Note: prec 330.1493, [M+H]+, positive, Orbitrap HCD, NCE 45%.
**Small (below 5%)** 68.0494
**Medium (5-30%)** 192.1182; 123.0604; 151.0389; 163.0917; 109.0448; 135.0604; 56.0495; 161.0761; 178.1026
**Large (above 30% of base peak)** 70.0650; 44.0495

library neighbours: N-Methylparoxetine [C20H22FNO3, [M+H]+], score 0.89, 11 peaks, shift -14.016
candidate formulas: C16H25Cl2N3 (-1.6 ppm), C14H20F5NO2 (+1.8 ppm), C19H20FNO3 (-2.1 ppm), C10H22F2N5O3P (-2.5 ppm); 24 CHNOPSFCl formulas within 5 ppm
formula: C19H20FNO3
fragments: 192.1182 C12H15FN+, 151.0389 C8H7O3+, 123.0604 C8H8F+, 70.0650 C4H8N+, 44.0495 C2H6N+
diagnostic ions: 109.0448 = fluorobenzyl
groups: secondary amine; benzene ring; piperidine; aryl fluoride
smiles: Fc1ccc(C2CCNCC2COc2ccc3c(c2)OCO3)cc1
name: paroxetine
